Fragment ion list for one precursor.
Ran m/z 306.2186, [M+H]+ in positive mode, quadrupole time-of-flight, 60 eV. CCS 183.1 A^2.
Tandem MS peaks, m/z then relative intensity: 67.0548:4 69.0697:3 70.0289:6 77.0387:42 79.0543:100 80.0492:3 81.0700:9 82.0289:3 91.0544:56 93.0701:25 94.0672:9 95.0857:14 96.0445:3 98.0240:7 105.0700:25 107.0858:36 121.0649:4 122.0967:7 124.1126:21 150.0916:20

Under [M+H]+, neutral M equals 306.2186 - 1.0073 = 305.2113 Da.
Entry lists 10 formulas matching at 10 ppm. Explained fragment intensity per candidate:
C17H27N3O2 +3.3 ppm, 96%
C10H24FN9O +8.3 ppm, 58%
C22H27N -9.9 ppm, 85%
Note: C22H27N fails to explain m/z 150.0916, but C17H27N3O2 accounts for it as C9H12NO+.
Best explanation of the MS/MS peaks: C17H27N3O2 (+3.3 ppm, RDBE 6).
Product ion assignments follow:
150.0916 C9H12NO+, loss of C8H16N2O
124.1126 C8H14N+, loss of C9H14N2O2
107.0858 C8H11+, loss of C9H17N3O2
105.0700 C8H9+, loss of C9H19N3O2
95.0857 C7H11+, loss of C10H17N3O2
93.0701 C7H9+, loss of C10H19N3O2
91.0544 C7H7+, loss of C10H21N3O2
79.0543 C6H7+, loss of C11H21N3O2
77.0387 C6H5+, loss of C11H23N3O2
Annotation: C12CC=CCC1CN(C(=O)NCCC(=O)NC1CCCC1)C2, C17H27N3O2
